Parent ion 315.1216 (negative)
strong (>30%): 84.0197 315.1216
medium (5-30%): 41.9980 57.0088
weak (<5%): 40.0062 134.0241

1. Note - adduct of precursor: [M-H]-
2. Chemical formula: C14H16N6O3
3. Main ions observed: 84.0197 C2H2N3O-, 41.9980 CNO-
4. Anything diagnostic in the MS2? 41.9980 = cyanate
5. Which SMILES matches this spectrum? Nc1nonc1C(=O)NN=Cc1ccc(N2CCOCC2)cc1
6. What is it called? 4-amino-N'-[4-(4-morpholinyl)benzylidene]-1,2,5-oxadiazole-3-carbohydrazide
7. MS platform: Orbitrap ID-X
8. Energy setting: NCE 20/30/60 merged
